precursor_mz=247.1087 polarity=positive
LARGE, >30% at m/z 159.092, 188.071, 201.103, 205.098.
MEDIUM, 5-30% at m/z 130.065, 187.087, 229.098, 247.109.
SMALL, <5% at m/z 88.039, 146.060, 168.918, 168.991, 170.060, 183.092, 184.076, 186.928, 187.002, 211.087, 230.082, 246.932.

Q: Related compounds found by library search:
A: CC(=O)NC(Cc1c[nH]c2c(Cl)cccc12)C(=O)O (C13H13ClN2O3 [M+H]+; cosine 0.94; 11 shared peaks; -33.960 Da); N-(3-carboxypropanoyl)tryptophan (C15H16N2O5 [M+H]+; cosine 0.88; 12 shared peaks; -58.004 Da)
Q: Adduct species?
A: [M+H]+
Q: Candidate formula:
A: C13H14N2O3
Q: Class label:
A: Organic acids and derivatives > Carboxylic acids and derivatives > Amino acids, peptides, and analogues
Q: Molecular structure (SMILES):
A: CC(=O)NC(Cc1c[nH]c2ccccc12)C(=O)O
Q: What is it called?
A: N-Acetyl-L-tryptophan
Q: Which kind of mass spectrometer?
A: Orbitrap ID-X
Q: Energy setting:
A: NCE 15%
